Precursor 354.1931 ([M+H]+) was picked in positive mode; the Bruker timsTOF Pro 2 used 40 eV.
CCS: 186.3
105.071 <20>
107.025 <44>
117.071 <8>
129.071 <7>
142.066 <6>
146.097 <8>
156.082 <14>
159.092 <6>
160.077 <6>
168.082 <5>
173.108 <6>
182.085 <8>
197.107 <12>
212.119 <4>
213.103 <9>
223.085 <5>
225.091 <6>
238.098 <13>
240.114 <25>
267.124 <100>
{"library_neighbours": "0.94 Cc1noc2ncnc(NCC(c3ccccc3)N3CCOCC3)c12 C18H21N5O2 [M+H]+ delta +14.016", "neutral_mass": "353.1852", "formula": "C19H23N5O2", "fragments": "267.124 C15H15N4O+; 156.082 C11H10N+; 105.071 C8H9+", "neutral_losses": "C4H9NO (morpholine) to 267.124", "smiles": "Cc1cccc(C(CNc2ncnc3onc(C)c23)N2CCOCC2)c1"}
